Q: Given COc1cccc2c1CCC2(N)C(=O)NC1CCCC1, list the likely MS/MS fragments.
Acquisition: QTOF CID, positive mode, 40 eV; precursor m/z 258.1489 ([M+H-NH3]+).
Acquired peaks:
"ProductMz","rel_int","label"
"91.0551","25","C7H7+"
"107.0498","6","C7H7O+"
"115.0548","100","C9H7+"
"117.0708","17","C9H9+"
"119.0862","5","C9H11+"
"131.0502","5","C9H7O+"
"131.0732","3","C9H9N+"
"132.0575","21","C9H8O+"
"145.0656","69","C10H9O+"
"147.0683","13","C9H9NO+"
"147.0811","38","C10H11O+"
"162.0921","15","C10H12NO+"
"173.0599","6","C11H9O2+"
CCS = 163.1
